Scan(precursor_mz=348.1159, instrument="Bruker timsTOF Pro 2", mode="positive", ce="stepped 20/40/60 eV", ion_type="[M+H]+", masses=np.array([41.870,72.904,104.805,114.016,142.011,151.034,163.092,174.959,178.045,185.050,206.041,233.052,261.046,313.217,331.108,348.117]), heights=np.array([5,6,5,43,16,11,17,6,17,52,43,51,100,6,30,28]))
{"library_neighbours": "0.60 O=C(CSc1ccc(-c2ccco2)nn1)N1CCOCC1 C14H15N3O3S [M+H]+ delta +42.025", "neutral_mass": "347.1081", "formula": "C17H15F2N3O3", "fragments": "233.052 C12H7F2N2O+, 185.050 C11H6FN2+, 142.011 C6H2F2NO+, 114.016 C5H2F2N+", "smiles": "O=C(Nc1cccc(C(=O)N2CCOCC2)c1)c1ncc(F)cc1F"}
